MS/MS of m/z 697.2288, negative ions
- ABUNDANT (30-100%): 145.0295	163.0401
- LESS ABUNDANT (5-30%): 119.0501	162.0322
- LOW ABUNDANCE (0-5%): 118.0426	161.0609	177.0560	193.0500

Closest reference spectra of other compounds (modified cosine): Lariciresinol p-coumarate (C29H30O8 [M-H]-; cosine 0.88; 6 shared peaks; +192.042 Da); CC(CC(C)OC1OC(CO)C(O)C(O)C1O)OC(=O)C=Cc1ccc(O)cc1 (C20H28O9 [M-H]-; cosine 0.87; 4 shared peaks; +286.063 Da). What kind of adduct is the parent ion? [M-H]-. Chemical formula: C39H38O12. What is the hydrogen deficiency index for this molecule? 21. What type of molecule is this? Lignans, neolignans and related compounds. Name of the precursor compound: Dadahol A. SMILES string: C(=Cc1ccc(O)cc1)C(=O)OCC=Cc1cc(OC)c(OC(COC(=O)C=Cc2ccc(O)cc2)C(O)c2ccc(O)c(OC)c2)c(OC)c1. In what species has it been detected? Artocarpus lacucha, Artocarpus dadah. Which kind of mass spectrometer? Orbitrap ID-X. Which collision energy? 30% (normalized).
